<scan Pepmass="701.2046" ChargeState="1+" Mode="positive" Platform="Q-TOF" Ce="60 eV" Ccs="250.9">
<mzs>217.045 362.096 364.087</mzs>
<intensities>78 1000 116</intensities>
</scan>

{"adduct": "[2M+Na]+", "formula": "C15H21N3O2S2", "smiles": "Cc1sc2nc(CSCC(=O)NC(C)(C)C)[nH]c(=O)c2c1C"}
